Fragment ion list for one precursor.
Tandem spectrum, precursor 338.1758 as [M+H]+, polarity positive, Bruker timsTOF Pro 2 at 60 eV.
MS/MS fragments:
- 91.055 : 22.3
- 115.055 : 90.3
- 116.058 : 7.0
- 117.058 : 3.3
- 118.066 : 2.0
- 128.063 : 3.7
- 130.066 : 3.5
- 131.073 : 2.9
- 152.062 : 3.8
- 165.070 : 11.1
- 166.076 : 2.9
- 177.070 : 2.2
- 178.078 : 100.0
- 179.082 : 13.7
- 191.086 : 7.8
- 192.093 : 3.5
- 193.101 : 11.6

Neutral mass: 337.1678. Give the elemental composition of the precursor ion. C21H24NO3+. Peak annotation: 193.101 C15H13+, 178.078 C14H10+, 165.070 C13H9+, 115.055 C9H7+, 91.055 C7H7+. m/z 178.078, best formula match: C14H10+. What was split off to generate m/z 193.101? C6H11NO3. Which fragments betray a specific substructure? 91.055 = benzyl/tropylium. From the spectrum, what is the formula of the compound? C21H23NO3. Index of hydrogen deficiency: 11. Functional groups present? carboxylic acid; amide; benzene ring. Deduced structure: c12ccccc1CN(C(=O)CC(C)CC(=O)O)CC2c1ccccc1. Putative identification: 3-methyl-5-oxo-5-(4-phenyl-1,2,3,4-tetrahydroisoquinolin-2-yl)pentanoic acid.
